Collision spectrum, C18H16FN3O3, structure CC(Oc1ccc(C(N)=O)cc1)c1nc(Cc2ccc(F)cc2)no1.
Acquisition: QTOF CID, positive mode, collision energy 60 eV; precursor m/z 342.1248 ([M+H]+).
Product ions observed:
m/z 65.0391 (6) = C5H5+, 75.0232 (13) = C6H3+, 77.0386 (25) = C6H5+, 83.0294 (21), 91.0547 (11) = C7H7+, 92.0494 (3) = C6H6N+, 93.0337 (24) = C6H5O+, 93.0707 (3), 95.0492 (12) = C6H7O+, 103.0182 (30) = C7H3O+, 109.0450 (100) = C7H6F+, 119.0497 (7) = C8H7O+, 120.0451 (3), 121.0286 (40) = C7H5O2+, 122.0398 (3), 124.0556 (7), 135.0479 (4), 136.0765 (4), 150.0585 (3) = C8H7FN2+, 151.0670 (2) = C8H8FN2+
CCS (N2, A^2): 171.9
